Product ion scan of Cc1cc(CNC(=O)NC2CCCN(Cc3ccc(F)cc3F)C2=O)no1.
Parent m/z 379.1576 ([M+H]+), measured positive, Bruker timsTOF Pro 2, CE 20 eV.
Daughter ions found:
241.1157 100 C12H15F2N2O+
267.0947 28 C13H13F2N2O2+
113.0713 21 C5H9N2O+
379.1570 4 C18H21F2N4O3+
196.0941 2 C11H12F2N+
CCS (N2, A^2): 185.8
